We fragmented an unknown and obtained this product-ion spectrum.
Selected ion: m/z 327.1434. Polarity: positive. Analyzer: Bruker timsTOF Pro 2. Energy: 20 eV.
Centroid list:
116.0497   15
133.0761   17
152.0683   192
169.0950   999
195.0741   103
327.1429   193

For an [M+H]+ ion, the uncharged species has mass 327.1434 - 1.0073 = 326.1361 Da.
46 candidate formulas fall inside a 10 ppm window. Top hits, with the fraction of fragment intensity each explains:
C10H15FN10O2 -0.7 ppm, 100%
C15H17F3N4O +2.1 ppm, 100%
C11H19N8O2P -2.3 ppm, 100%
C13H14N10O +2.8 ppm, 100%
C12H18N6O5 +6.9 ppm, 100%
While C15H17F3N4O and C13H14N10O explain an equal share of the peaks, the assignment goes to C15H17F3N4O (+2.1 ppm, RDBE 8).
How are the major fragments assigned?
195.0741 C7H10F3N2O+, loss of C8H8N2
169.0950 C6H12F3N2+, loss of C9H6N2O
152.0683 C6H9F3N+, loss of C9H9N3O
Portions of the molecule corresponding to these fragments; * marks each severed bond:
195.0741 *C(=O)NC1CCN(CC(F)(F)F)C1
169.0950 *NC1CCN(CC(F)(F)F)C1
152.0683 *C1CCN(CC(F)(F)F)C1
Match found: C15H17F3N4O / N#Cc1cccc(CNC(=O)NC2CCN(CC(F)(F)F)C2)c1
